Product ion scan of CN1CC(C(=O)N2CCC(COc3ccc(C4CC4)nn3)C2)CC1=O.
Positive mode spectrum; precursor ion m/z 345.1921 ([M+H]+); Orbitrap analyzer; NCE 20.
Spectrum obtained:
Large: 345.1914; 209.1283
Medium: 302.1499; 84.0806
Small: 166.0862
